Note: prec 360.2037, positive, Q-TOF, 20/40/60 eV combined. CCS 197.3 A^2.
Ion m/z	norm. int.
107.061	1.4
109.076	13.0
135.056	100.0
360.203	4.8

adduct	[M+H]+
neutral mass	359.1957
formula	C18H25N5O3
fragments	135.056 C7H7N2O+; 109.076 C6H9N2+
smiles	Cc1cnccc1NC(=O)NC(c1nc(C(C)C)no1)C1CCOCC1
name	3-(3-methylpyridin-4-yl)-1-[(oxan-4-yl)[3-(propan-2-yl)-1,2,4-oxadiazol-5-yl]methyl]urea
